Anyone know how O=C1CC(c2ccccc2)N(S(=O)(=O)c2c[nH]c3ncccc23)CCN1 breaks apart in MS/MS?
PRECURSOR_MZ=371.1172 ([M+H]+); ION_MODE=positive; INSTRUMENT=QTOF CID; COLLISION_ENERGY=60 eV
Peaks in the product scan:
# mass/charge;Rel. Int.;Annotation
77.0401;55;C6H5+
78.0346;49;C5H4N+
90.0349;36;
103.0550;347;C8H7+
105.0453;38;
105.0711;89;C8H9+
106.0659;20;C7H8N+
117.0455;300;C7H5N2+
117.0561;39;
118.0532;79;C7H6N2+
119.0616;54;C7H7N2+
131.0496;179;C9H7O+
133.0402;1000;
173.1089;21;C11H13N2+
181.0073;40;C7H5N2O2S+
Collision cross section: 183.5
